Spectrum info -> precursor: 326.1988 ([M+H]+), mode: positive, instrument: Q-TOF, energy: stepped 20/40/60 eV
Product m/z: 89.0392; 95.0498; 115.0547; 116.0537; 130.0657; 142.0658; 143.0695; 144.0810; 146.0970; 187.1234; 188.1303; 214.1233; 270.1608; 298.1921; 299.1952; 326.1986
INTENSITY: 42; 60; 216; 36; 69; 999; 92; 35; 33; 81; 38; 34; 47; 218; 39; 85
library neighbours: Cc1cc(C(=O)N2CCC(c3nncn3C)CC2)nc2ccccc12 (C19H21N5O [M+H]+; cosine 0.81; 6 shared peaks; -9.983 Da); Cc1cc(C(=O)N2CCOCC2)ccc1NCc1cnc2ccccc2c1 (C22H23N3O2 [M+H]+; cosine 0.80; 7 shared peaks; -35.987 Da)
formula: C18H23N5O
smiles: CN(C)Cc1cn(-c2ccc(CNC(=O)C=C3CCC3)cc2)nn1
name: 2-cyclobutylidene-N-[(4-{4-[(dimethylamino)methyl]-1H-1,2,3-triazol-1-yl}phenyl)methyl]acetamide
